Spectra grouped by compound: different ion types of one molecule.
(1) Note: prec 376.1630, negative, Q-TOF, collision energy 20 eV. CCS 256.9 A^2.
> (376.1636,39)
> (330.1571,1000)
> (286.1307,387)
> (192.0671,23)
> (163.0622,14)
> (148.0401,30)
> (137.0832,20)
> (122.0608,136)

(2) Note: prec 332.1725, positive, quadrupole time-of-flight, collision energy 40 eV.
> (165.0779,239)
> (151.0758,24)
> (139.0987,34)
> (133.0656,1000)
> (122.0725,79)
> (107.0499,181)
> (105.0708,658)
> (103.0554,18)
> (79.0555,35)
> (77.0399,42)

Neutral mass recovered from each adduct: 331.1648 from 376.1630 as [M+HCOO]-; 331.1652 from 332.1725 as [M+H]+.
Formula	C16H21N5O3
Fragments	from the [M+HCOO]- precursor, 330.1571 C16H20N5O3-; 286.1307 C14H16N5O2-; 122.0608 C7H8NO-
Smiles	O=C(NCc1ccccc1OCCO)NC1CCc2ncnn2C1
